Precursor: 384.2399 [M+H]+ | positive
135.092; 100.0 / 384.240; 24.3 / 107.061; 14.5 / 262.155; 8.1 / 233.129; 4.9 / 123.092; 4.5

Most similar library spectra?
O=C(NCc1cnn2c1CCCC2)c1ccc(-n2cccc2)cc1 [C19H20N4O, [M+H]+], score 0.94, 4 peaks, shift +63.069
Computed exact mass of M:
383.2321
Give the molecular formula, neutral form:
C21H29N5O2
What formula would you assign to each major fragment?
262.155 C14H20N3O2+; 233.129 C13H17N2O2+; 135.092 C8H11N2+; 123.092 C7H11N2+; 107.061 C6H7N2+
Structure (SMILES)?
COCCn1nccc1C12CCC(C1)C2C(=O)NCc1cnn2c1CCCC2
Instrument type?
Bruker timsTOF Pro 2
Energy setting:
stepped 20/40/60 eV
Collision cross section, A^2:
197.8
